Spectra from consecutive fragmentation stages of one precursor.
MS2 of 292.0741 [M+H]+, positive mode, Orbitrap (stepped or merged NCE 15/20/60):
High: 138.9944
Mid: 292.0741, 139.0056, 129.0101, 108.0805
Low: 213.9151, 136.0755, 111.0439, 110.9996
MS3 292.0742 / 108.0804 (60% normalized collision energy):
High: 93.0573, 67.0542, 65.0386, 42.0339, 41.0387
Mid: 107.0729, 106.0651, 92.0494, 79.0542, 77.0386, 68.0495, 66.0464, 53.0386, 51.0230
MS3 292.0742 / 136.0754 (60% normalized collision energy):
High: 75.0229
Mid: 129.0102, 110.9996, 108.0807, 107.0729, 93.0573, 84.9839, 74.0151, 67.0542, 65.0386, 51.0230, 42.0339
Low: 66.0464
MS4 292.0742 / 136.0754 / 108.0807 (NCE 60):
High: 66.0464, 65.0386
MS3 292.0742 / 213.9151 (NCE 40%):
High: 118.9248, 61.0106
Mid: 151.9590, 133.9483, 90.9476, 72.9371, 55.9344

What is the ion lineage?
C15H15ClNO3+, minus C8H5ClO3 gives C7H10N+
C15H15ClNO3+, minus C7H5ClO2 gives C8H10NO+, minus CO gives C7H10N+
{"formula": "C15H14ClNO3", "class": "Organooxygen compounds / Carbonyl compounds", "smiles": "Cc1cc(CC(=O)O)n(C)c1C(=O)c1ccc(Cl)cc1", "name": "zomepirac"}
